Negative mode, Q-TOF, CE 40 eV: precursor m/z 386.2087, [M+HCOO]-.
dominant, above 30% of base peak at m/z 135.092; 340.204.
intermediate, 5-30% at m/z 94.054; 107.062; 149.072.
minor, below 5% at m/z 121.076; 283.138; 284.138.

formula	C20H27N3O2
fragments	340.204 C20H26N3O2-; 149.072 C8H9N2O-; 135.092 C8H11N2-; 107.062 C6H7N2-; 94.054 C5H6N2-
rdbe	9
smiles	Cc1ncc2n1CC(C(=O)NCc1cccc(OCC(C)C)c1)CC2
